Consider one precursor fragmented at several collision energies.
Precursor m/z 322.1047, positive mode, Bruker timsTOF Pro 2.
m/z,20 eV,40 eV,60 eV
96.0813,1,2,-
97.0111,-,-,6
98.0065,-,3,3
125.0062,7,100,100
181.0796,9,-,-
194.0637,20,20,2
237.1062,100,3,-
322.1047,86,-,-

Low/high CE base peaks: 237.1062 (C12H17N2OS+) / 125.0062 (C6H5OS+).
Adduct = [M+H]+
Fragments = 237.1062 C12H17N2OS+; 194.0637 C10H12NOS+; 125.0062 C6H5OS+
Formula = C15H19N3OS2
Smiles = Cc1ccc(C(=O)NC2CCN(Cc3nccs3)CC2)s1
